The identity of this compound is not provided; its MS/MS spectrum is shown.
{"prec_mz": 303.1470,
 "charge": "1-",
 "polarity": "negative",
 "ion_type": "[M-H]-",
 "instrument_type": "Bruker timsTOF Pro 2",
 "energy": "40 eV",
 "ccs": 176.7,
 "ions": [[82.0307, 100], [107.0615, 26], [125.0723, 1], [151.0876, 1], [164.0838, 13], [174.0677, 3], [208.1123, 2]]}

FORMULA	C15H20N4O3
GROUPS	amide, pyrazole
SMILES	Cc1cc(CN(C)C(=O)c2n[nH]c3c2CC(C)OC3C)no1
